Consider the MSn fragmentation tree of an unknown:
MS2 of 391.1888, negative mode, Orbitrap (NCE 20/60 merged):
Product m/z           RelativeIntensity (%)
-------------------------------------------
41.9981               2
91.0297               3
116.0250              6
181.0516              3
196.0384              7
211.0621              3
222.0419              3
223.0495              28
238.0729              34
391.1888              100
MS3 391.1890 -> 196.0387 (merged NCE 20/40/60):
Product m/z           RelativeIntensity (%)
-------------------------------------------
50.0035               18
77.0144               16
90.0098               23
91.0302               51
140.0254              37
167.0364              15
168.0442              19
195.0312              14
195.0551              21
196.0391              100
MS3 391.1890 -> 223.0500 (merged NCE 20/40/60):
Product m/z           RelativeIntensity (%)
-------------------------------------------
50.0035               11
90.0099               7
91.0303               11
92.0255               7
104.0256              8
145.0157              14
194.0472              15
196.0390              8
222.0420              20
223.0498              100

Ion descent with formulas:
C21H23N6O2- -(C10H18NO)-> C11H5N5O-
- What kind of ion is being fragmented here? [M-H]-
- Give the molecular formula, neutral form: C21H24N6O2
- What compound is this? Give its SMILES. N1(C(=O)Nc2c(-c3cnn(C)c3)nc3ccccn23)CC2CC3CC2C1C3OC
